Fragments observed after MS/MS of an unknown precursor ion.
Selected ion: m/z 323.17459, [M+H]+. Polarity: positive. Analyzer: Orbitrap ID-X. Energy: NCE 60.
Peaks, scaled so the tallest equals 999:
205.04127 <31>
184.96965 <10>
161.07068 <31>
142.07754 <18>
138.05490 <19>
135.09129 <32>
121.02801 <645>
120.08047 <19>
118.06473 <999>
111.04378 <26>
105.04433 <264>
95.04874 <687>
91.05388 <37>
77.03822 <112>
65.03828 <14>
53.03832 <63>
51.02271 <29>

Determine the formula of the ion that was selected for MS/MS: C20H23N2O2+. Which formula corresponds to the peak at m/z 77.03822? C6H5+. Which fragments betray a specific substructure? 77.03822 = phenyl. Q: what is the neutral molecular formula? C20H22N2O2. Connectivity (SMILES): CC(=NNC(=O)c1ccc(OC2CCCC2)cc1)c1ccccc1.
